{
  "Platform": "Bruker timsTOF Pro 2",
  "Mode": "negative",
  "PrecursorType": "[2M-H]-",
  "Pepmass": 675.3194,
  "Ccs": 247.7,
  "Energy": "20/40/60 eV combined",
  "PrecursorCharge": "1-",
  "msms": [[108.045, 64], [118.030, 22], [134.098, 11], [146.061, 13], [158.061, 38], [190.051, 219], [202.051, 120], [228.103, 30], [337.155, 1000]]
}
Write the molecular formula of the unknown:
C20H22N2O3
Count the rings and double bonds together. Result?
11
Name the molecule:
N-(2-hydroxyphenyl)-5-oxo-1-[3-(propan-2-yl)phenyl]pyrrolidine-3-carboxamide
What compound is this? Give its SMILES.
c1c(C(C)C)cccc1N1CC(C(=O)Nc2ccccc2O)CC1=O
